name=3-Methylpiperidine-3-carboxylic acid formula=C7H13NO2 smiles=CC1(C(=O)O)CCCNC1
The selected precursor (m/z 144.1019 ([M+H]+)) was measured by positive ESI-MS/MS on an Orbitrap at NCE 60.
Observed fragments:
above 30% of base peak: 70.065 98.096
5-30%: 41.039 42.034 44.049 56.049 69.070 83.073
